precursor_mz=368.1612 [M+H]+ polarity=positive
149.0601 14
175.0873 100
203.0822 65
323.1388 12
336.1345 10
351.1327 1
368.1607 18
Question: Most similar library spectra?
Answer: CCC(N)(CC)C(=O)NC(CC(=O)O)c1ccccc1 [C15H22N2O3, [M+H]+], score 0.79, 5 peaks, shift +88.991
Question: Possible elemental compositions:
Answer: C20H21N3O4 (+2.0 ppm), C16H25F3NO3P (+4.1 ppm), C23H23ClFN (+9.9 ppm); 74 CHNOPSFCl formulas within 10 ppm
Question: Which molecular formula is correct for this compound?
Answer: C20H21N3O4
Question: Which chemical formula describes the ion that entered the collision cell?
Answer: C20H22N3O4+
Question: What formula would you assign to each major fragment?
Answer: 336.1345 C19H18N3O3+, 203.0822 C11H11N2O2+, 175.0873 C10H11N2O+, 149.0601 C9H9O2+
Question: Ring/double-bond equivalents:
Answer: 12
Question: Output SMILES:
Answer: CCn1c(=O)n(CC(=O)NCc2ccc(C(=O)OC)cc2)c2ccccc21
Question: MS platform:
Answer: Bruker timsTOF Pro 2
Question: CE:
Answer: 20 eV
Question: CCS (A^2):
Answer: 195.7
